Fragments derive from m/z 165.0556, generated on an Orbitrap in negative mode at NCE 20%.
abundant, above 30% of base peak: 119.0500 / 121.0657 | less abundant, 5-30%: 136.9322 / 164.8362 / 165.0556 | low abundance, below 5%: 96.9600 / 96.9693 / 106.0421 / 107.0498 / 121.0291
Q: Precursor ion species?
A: [M-H]-
Q: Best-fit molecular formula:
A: C9H10O3
Q: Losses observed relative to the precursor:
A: CO2 (carbon dioxide) to 121.0657, CH2O2 (formic acid (or H2O + CO)) to 119.0500
Q: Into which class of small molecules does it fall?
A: Phenylpropanoic acids
Q: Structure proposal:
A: O=C(O)CCc1cccc(O)c1
